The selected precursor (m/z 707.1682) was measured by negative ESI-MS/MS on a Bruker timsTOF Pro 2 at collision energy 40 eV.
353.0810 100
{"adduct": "[2M-H]-", "neutral_mass": "354.0883", "formula": "C13H20F2N2O3S2", "fragments": "353.0810 C13H19F2N2O3S2-"}
